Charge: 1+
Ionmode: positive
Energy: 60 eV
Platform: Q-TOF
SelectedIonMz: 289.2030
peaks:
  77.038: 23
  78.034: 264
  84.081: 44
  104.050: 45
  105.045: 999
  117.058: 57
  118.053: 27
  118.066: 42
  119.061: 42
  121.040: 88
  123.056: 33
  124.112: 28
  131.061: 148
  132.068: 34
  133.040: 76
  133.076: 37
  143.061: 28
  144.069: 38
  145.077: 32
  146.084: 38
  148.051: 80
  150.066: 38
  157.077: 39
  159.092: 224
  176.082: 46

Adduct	[M+H]+
Formula	C16H24N4O
Smiles	NC(=O)c1cc(N2CCC(N3CCCCC3)CC2)ccn1
Name	4-{[1,4'-bipiperidin]-1'-yl}pyridine-2-carboxamide
